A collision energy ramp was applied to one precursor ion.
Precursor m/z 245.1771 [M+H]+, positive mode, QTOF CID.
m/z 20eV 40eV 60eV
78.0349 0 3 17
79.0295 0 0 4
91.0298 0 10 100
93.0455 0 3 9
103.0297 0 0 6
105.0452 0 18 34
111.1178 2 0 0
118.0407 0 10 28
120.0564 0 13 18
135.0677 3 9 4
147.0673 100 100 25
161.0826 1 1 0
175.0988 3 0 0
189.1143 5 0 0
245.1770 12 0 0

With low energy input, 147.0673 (C7H7N4+) is the prominent product ion; with high energy input, 91.0298 (C5H3N2+) is.
1. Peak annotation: 147.0673 C7H7N4+, 120.0564 C6H6N3+, 118.0407 C6H4N3+, 105.0452 C6H5N2+, 91.0298 C5H3N2+, 78.0349 C5H4N+
2. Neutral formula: C14H20N4
3. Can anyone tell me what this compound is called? 2-[3,3-dimethyl-2-(propan-2-yl)azetidin-1-yl]-6-methylpyrimidine-4-carbonitrile
4. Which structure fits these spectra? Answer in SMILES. Cc1cc(C#N)nc(N2CC(C)(C)C2C(C)C)n1
